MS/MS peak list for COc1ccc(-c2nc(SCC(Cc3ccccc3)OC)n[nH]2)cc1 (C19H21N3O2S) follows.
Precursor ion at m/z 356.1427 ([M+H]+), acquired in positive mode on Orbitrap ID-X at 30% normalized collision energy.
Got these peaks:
mz,intensity,formula
91.054,13,C7H7+
117.070,100,C9H9+
149.096,6,C10H13O+
207.046,2,C9H9N3OS+
208.054,65,C9H10N3OS+
220.054,33,C10H10N3OS+
324.116,52,C18H18N3OS+
